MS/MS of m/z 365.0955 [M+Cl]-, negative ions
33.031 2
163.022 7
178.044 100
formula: C15H18N6OS
fragments: 178.044 C8H8N3S-
groups: methoxy, thiophene, pyrimidine
smiles: COCc1ncc(CNc2ncnc3sc(CC)cc23)c(N)n1
instrument: Bruker timsTOF Pro 2
collision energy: 40 eV
ccs: 257.6
